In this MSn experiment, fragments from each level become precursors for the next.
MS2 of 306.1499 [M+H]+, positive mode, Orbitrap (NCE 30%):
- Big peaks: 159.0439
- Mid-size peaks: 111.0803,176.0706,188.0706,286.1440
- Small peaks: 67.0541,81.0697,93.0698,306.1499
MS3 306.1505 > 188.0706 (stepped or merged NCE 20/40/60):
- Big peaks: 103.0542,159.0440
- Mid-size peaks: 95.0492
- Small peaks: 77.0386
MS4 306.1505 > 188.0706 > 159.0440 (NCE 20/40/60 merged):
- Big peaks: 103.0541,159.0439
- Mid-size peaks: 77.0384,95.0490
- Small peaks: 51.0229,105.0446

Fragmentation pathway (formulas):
C17H21FNO3+ -(C6H11FO)-> C11H10NO2+ -(CH3N)-> C10H7O2+
{"formula": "C17H20FNO3", "smiles": "Cc1cccc2oc(C(=O)NCC3(CF)CCOCC3)cc12"}
